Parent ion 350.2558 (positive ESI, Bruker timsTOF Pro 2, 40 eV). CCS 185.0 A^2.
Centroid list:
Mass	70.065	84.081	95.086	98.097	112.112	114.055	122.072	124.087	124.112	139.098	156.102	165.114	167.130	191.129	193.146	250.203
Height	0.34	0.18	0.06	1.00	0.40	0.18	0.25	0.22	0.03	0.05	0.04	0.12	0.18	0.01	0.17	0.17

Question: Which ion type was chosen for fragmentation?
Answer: [M+H]+
Question: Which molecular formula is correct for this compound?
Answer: C18H31N5O2
Question: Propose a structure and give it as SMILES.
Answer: CC(CC1CCCN1C(=O)OC(C)(C)C)NC1CCCn2ncnc21
Question: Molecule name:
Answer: tert-butyl 2-[2-({5H,6H,7H,8H-[1,2,4]triazolo[1,5-a]pyridin-8-yl}amino)propyl]pyrrolidine-1-carboxylate
